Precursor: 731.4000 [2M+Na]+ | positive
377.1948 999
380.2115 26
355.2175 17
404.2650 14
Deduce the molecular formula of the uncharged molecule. C20H26N4O2. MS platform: Bruker timsTOF Pro 2. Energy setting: 20 eV. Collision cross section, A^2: 269.0.
